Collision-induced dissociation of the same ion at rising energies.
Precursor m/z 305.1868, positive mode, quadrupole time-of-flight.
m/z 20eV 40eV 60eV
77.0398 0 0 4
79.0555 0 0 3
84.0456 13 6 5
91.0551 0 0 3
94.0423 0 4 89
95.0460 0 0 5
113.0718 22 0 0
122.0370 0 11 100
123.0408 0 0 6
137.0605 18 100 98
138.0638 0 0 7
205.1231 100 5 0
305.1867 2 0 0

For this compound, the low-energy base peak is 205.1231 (C13H17O2+) and the high-energy base peak is 122.0370 (C7H6O2+).
1. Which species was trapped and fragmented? [M+H]+
2. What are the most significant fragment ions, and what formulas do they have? 205.1231 C13H17O2+, 137.0605 C8H9O2+, 122.0370 C7H6O2+, 113.0718 C5H9N2O+, 94.0423 C6H6O+, 84.0456 C4H6NO+
3. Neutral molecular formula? C17H24N2O3
4. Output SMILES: COc1ccc(CNC(=O)N2CCC2)cc1OC1CCCC1
5. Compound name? N-{[3-(cyclopentyloxy)-4-methoxyphenyl]methyl}azetidine-1-carboxamide
